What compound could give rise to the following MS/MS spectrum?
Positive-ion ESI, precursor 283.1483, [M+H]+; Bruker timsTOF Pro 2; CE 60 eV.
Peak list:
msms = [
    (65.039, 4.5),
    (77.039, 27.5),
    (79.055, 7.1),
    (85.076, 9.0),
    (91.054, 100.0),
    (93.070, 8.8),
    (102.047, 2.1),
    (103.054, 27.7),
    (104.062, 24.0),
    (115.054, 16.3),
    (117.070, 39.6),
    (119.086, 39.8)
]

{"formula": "C14H22N2O2S", "name": "1-methanesulfonyl-4-[1-(3-methylphenyl)ethyl]piperazine", "smiles": "c1ccc(C(C)N2CCN(S(C)(=O)=O)CC2)cc1C"}
